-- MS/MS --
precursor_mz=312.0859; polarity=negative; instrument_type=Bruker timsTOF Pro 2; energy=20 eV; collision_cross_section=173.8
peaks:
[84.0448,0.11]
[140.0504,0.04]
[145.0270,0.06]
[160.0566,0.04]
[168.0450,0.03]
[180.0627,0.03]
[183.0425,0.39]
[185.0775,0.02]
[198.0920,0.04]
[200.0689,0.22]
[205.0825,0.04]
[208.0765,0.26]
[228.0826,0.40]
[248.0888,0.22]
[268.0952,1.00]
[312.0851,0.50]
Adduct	[M-H]-
Formula	C15H14F3NO3
Smiles	FC(F)(F)c1ccccc1C1CC1NC(=O)C1(C(=O)O)CC1
